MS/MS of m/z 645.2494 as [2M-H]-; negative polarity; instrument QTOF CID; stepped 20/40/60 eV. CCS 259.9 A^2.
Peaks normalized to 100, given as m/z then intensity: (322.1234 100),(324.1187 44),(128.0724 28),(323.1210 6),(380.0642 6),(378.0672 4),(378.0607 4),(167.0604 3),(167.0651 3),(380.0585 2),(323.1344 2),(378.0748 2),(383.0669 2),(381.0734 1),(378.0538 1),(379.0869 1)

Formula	C17H22ClNO3
Smiles	CC(C)C(C(=O)N1CCC(C(=O)O)CC1)c1cccc(Cl)c1
